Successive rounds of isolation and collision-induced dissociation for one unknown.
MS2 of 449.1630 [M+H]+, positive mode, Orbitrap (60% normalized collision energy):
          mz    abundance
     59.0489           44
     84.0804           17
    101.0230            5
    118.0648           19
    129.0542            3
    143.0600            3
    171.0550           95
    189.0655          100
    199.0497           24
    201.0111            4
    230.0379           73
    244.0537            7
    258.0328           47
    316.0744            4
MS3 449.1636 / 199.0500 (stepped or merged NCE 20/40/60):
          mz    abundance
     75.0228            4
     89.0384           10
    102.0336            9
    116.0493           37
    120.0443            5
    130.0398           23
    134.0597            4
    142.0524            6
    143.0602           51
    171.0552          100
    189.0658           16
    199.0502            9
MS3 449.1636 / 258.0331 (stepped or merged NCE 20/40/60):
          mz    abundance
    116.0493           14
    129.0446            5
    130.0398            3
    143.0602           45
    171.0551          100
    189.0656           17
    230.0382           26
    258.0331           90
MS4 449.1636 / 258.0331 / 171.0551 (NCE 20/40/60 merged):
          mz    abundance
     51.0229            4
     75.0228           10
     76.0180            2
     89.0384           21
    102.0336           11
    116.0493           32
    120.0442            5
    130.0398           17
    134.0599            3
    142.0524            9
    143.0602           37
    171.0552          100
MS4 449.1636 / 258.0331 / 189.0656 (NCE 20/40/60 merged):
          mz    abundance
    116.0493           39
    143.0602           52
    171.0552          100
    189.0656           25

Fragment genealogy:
C24H25N4O3S+, minus C12H17NO gives C12H8N3O2S+
1. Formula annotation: C24H24N4O3S
2. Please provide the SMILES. COCCn1c(SCC(=O)N2CCCc3ccccc32)nc2c([nH]c3ccccc32)c1=O
